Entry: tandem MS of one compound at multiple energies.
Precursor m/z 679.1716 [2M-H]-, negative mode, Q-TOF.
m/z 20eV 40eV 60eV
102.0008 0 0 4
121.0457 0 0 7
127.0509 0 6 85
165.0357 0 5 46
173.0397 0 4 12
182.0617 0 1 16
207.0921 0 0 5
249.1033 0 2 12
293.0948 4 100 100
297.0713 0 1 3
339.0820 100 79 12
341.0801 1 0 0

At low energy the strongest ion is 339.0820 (C15H16FN2O4S-), but at high energy 293.0948 (C14H14FN2O4-) outgrows it.
- Base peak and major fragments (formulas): 339.0820 C15H16FN2O4S-, 293.0948 C14H14FN2O4-, 182.0617 C12H8NO-, 165.0357 C9H6FO2-, 127.0509 C5H7N2O2-
- So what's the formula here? C15H17FN2O4S
- Which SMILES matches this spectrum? c1cc(F)ccc1C(CC(=O)O)NC(=O)C1CSCN1C(C)=O
